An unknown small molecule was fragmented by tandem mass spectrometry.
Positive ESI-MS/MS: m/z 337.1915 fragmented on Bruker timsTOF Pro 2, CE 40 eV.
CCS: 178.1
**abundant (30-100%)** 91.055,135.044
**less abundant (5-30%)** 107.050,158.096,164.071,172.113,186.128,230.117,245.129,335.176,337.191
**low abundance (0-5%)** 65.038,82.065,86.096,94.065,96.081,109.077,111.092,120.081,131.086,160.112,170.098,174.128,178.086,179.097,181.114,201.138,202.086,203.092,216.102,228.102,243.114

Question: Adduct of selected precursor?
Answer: [M+H]+
Question: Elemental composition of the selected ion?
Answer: C21H25N2O2+
Question: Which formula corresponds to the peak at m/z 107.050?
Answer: C7H7O+
Question: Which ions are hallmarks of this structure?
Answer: 91.055 = benzyl/tropylium
Question: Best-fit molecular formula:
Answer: C21H24N2O2
Question: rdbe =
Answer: 11
Question: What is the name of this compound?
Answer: rac-4-{[(3aR,6aR)-1-benzyl-octahydropyrrolo[3,4-b]pyrrol-5-yl]methyl}benzoic acid
Question: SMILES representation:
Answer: O=C(O)c1ccc(CN2CC3CCN(Cc4ccccc4)C3C2)cc1
